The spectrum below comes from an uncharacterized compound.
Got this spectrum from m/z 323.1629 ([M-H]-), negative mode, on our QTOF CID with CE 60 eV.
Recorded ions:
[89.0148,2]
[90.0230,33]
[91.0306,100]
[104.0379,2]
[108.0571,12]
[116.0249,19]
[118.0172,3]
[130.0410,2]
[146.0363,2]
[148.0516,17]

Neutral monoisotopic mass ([M-H]-): 323.1629 + 1.0073 = 324.1702 Da
34 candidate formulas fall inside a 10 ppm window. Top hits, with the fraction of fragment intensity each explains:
C17H20N6O +1.0 ppm, 100%
C14H21FN6O2 -2.5 ppm, 100%
C15H25N4O2P -4.1 ppm, 100%
C16H25ClN4O -4.7 ppm, 100%
C16H24N2O5 +5.1 ppm, 100%
Fragment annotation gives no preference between C17H20N6O and C16H24N2O5; C17H20N6O is the formula (+1.0 ppm, RDBE 11).
Top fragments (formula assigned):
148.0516 C7H6N3O-, loss of C10H13N3
116.0249 C6H2N3-, loss of C11H17N3O
108.0571 C5H6N3-, loss of C12H13N3O
91.0306 C5H3N2-, loss of C12H16N4O
90.0230 C5H2N2-, loss of C12H17N4O
Fragment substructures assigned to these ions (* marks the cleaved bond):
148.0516 *N(C)C(=O)c1cc(C#N)c[nH]1
108.0571 *N(*)c1ccc(C)nn1
91.0306 *c1cc(C#N)c[nH]1
90.0230 *c1cc(C#N)c[nH]1
Output: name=4-cyano-N-methyl-N-[1-(6-methylpyridazin-3-yl)piperidin-3-yl]-1H-pyrrole-2-carboxamide; formula=C17H20N6O; smiles=C(=O)(c1cc(C#N)c[nH]1)N(C)C1CCCN(c2ccc(C)nn2)C1
A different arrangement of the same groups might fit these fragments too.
